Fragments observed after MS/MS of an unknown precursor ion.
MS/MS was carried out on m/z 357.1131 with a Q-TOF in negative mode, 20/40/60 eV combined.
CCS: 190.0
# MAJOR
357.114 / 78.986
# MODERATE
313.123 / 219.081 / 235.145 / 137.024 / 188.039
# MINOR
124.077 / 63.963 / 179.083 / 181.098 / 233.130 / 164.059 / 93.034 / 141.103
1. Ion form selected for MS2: [M-H]-
2. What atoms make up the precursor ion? C15H21N2O6S-
3. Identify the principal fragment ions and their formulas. 313.123 C14H21N2O4S-; 235.145 C13H19N2O2-; 219.081 C8H15N2O3S-; 188.039 C7H10NO3S-; 137.024 C7H5O3-; 124.077 C7H10NO-; 78.986 CH3O2S-; 63.963 O2S-
4. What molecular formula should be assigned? C15H22N2O6S
5. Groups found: carboxylic acid, amide, sulfonamide, piperidine, furan
6. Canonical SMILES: Cc1oc(CN(C)C(=O)C2CCCCN2S(C)(=O)=O)cc1C(=O)O
